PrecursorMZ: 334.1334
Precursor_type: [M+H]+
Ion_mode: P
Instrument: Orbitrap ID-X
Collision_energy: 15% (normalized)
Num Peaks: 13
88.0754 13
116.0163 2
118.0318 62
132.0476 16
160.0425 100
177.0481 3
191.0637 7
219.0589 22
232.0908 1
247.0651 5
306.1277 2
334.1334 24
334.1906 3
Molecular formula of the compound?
C15H19N5O2S
SMILES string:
Cc1cccc(C)c1-n1nnnc1SCC(=O)N1CCOCC1
